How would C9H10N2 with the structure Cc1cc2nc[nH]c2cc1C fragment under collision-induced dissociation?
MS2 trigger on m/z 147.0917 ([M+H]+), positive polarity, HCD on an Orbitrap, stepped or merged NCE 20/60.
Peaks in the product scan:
m/z (Th)	abundance	assignment
91.0541	31
93.0697	30
104.0493	21
120.0807	51
131.0603	205	C8H7N2+
132.0681	216	C8H8N2+
145.0760	36
147.0916	999	C9H11N2+
